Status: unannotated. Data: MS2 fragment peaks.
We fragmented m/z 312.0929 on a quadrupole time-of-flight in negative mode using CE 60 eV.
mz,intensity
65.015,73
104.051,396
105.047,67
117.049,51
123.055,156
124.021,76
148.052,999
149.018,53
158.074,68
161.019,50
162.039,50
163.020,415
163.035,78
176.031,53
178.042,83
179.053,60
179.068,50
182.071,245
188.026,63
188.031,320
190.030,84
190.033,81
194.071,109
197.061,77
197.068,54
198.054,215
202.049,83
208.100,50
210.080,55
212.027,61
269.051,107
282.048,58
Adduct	[M-H]-
Formula	C15H15N5OS
Smiles	C1c2c(nc(C)[nH]c2=O)CN1c1ncnc2sc(C)c(C)c12
Name	6-{5,6-dimethylthieno[2,3-d]pyrimidin-4-yl}-2-methyl-5H,6H,7H-pyrrolo[3,4-d]pyrimidin-4-ol
